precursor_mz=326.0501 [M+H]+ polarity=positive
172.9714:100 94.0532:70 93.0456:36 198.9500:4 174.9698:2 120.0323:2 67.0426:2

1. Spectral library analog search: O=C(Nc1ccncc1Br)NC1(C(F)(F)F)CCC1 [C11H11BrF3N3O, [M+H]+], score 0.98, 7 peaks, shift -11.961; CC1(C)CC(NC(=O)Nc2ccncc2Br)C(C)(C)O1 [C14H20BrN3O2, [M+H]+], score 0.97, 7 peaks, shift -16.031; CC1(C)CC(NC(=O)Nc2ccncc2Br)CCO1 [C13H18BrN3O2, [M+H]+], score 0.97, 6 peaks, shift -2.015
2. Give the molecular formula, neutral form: C13H16BrN3O2
3. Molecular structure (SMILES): CC1(C)OCC2CC21NC(=O)Nc1ccncc1Br
4. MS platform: Bruker timsTOF Pro 2
5. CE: 60 eV
6. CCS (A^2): 165.0
